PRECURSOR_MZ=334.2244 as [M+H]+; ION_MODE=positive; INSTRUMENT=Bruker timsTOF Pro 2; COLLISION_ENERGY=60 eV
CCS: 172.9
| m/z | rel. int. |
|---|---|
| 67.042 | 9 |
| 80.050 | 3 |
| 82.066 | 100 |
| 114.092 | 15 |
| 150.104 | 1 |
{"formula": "C17H27N5O2", "smiles": "N1(C)CC(OC)CC1C(=O)N1CCCN(c2ccc(C)nn2)CC1", "name": "1-[(2S,4S)-4-methoxy-1-methylpyrrolidine-2-carbonyl]-4-(6-methylpyridazin-3-yl)-1,4-diazepane"}
